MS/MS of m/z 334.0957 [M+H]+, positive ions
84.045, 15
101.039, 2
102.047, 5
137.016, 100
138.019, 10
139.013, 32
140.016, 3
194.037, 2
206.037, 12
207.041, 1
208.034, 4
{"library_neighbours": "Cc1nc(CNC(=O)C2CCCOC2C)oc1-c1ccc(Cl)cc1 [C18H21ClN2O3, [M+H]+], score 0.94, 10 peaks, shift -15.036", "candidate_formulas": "C13H19NO7S (+0.6 ppm), C16H16ClN3O3 (+1.2 ppm), C14H12FN5O4 (+3.3 ppm), C9H12F5N5O3 (+7.2 ppm); 74 CHNOPSFCl formulas within 10 ppm", "formula": "C16H16ClN3O3", "fragments": "206.037 C11H9ClNO+, 84.045 C4H6NO+", "smiles": "Cc1nc(CNC(=O)C2CCC(=O)N2)oc1-c1ccc(Cl)cc1", "name": "(2R)-N-{[5-(4-chlorophenyl)-4-methyl-1,3-oxazol-2-yl]methyl}-5-oxopyrrolidine-2-carboxamide", "instrument": "Bruker timsTOF Pro 2", "collision_energy": "40 eV", "ccs": "186.5"}
